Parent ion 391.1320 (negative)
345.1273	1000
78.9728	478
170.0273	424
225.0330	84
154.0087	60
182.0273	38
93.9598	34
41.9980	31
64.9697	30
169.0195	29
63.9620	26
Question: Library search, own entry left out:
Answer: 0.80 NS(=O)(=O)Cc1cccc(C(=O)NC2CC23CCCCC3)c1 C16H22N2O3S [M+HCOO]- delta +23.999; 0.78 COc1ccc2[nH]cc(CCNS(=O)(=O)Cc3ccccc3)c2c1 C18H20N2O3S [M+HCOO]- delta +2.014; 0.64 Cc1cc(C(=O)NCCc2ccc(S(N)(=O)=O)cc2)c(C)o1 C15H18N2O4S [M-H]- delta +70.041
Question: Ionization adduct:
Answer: [M+HCOO]-
Question: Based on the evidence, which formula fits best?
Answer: C18H22N2O3S
Question: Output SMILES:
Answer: CCC(C(=O)NCCc1ccc(S(N)(=O)=O)cc1)c1ccccc1
Question: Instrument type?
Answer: Orbitrap ID-X, MSn scans merged into one pseudo-MS2
Question: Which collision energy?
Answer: NCE 15/20/40/60 merged
